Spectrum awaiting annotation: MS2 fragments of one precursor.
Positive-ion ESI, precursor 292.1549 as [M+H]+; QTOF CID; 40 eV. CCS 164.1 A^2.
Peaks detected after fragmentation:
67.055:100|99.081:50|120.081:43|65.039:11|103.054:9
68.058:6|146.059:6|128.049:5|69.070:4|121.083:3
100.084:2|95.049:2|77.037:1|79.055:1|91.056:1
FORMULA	C16H21NO4
SMILES	COCC1(C(=O)NC(Cc2ccccc2)C(=O)O)CCC1
